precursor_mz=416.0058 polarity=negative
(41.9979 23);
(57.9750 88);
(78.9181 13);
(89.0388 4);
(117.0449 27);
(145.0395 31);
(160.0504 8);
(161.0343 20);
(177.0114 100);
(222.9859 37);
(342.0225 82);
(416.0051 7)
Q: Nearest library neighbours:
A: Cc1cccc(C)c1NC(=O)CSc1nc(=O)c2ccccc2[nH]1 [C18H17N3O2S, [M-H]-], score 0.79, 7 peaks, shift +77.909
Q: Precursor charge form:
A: [M-H]-
Q: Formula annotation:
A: C18H16BrN3O2S
Q: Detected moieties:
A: amide; benzene ring; aryl bromide
Q: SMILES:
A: N(C(=O)Cn1nc(-c2ccccc2)oc1=S)c1c(C)cc(Br)cc1C
Q: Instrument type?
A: Orbitrap ID-X
Q: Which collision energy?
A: NCE 20/30/60 merged
